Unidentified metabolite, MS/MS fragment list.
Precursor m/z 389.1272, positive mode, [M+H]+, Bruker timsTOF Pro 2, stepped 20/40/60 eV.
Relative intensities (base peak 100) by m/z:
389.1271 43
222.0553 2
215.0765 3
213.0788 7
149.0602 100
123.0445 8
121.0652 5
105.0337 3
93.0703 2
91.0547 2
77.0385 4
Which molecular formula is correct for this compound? C20H21ClN2O4
What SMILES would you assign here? O=C(Cc1ccc2c(c1)OCCO2)Nc1cc(Cl)ccc1N1CCOCC1
Proposed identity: N-[5-chloro-2-(morpholin-4-yl)phenyl]-2-(2,3-dihydro-1,4-benzodioxin-6-yl)acetamide
